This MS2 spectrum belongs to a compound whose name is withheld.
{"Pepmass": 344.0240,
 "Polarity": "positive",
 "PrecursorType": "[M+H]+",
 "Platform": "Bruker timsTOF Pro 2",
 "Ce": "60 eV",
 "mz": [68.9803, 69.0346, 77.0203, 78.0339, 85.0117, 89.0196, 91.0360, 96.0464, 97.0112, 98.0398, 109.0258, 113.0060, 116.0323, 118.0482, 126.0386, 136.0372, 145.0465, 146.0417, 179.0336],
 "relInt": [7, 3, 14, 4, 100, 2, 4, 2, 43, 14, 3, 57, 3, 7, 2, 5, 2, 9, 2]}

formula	C11H12F3NO4S2
name	1-[(5-methylthiophen-2-yl)sulfonyl]-3-(trifluoromethyl)pyrrolidine-3-carboxylic acid
smiles	Cc1ccc(S(=O)(=O)N2CCC(C(=O)O)(C(F)(F)F)C2)s1
